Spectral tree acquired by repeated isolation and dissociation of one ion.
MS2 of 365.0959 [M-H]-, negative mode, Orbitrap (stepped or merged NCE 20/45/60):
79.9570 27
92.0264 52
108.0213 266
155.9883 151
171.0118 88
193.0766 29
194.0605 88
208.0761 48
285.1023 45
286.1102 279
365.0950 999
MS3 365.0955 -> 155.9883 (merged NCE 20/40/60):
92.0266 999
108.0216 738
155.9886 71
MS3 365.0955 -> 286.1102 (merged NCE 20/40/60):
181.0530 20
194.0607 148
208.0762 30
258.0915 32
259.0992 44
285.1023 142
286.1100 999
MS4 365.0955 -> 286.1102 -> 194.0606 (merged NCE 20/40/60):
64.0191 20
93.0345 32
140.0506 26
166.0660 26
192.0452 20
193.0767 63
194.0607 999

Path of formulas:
C20H17N2O3S- -(C14H13N2)-> C6H4O3S-
FORMULA: C20H18N2O3S
SMILES: COc1ccc(S(=O)(=O)Nc2ccccc2C=Cc2ccncc2)cc1
